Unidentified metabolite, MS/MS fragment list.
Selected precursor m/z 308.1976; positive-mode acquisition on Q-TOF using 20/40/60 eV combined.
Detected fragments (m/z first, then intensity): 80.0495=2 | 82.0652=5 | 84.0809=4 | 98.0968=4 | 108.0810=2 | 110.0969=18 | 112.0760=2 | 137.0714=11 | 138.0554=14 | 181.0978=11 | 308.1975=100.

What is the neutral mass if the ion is [M+H]+? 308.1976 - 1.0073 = 307.1903 Da.
With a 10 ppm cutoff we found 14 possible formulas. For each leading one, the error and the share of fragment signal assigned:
C9H25N9OS +0.2 ppm, 66%
C16H25N3O3 +2.4 ppm, 100%
C11H26ClN7O +5.2 ppm, 60%
C10H26N7O2P +5.7 ppm, 50%
best_formula=C16H25N3O3 ppm_error=+2.4 rdbe=6
Proposed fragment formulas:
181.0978 C9H13N2O2+, loss of C7H13NO
138.0554 C7H8NO2+, loss of C9H18N2O
137.0714 C7H9N2O+, loss of C9H17NO2
110.0969 C7H12N+, loss of C9H14N2O3
98.0968 C6H12N+, loss of C10H14N2O3
84.0809 C5H10N+, loss of C11H16N2O3; tetrahydropyridinium (piperidine type)
82.0652 C5H8N+, loss of C11H18N2O3
Fragmentation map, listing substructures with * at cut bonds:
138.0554 *C(=O)c1cc(CCC)on1
137.0714 *N1CCC2OCCN(*)C2C1
110.0969 *C1CCN(CC)CC1*
84.0809 *CCN(C*)CC
Confirmed: CCCc1cc(C(=O)N2CCOC3CCN(CC)CC32)no1 (C16H25N3O3).
